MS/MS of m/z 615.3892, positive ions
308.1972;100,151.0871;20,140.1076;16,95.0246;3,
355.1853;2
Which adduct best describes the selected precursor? [2M+H]+
Monoisotopic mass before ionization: 307.1896
Formula: C16H25N3O3
Proposed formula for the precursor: C32H51N6O6+
Best-matching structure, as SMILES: CC(C)(C)n1cc(C(=O)N2CCCCC2CCC(=O)O)cn1
Which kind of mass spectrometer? Bruker timsTOF Pro 2
CE: 40 eV
CCS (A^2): 242.6
